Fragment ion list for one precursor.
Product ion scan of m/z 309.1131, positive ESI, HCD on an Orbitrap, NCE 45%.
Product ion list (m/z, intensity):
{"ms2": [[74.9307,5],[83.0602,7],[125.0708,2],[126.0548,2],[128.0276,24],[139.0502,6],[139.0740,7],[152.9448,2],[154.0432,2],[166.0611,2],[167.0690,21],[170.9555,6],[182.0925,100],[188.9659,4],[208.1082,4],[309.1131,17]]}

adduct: [M+H]+
formula: C12H16N6O2S
smiles: COc1cc(OC)nc(N2CCN(c3cnsn3)CC2)n1
